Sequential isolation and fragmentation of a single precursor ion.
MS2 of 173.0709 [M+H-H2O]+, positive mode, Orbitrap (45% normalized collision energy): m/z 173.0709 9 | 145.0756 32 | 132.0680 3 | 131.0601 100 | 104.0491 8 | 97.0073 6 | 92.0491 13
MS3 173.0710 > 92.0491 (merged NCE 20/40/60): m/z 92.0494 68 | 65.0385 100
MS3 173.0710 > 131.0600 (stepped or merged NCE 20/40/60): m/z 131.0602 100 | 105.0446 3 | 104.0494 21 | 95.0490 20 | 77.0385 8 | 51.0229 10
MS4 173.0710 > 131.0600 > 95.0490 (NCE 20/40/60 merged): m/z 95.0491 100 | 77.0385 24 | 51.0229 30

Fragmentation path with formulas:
C10H9N2O+ -(C2H2O)-> C8H7N2+
Formula	C10H10N2O2
Class	Organoheterocyclic compounds > Benzimidazoles
Smiles	O=C(O)CCc1nc2ccccc2[nH]1
Name	Procodazole
